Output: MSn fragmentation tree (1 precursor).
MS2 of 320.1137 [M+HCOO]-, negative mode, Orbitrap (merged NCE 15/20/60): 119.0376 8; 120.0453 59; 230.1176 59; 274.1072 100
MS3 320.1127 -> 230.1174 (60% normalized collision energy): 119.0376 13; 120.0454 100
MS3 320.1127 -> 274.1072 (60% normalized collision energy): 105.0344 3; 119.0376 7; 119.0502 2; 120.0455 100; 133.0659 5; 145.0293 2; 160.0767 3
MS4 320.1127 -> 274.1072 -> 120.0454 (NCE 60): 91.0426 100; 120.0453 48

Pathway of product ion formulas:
C16H18NO6- -(C2H2O4)-> C14H16NO2-
C16H18NO6- -(CH2O2)-> C15H16NO4- -(C8H10O3)-> C7H6NO-
1. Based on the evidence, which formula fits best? C15H17NO4
2. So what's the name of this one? Obscurolide A2
3. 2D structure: CC(O)C=CC1OC(=O)CC1Nc1ccc(C=O)cc1
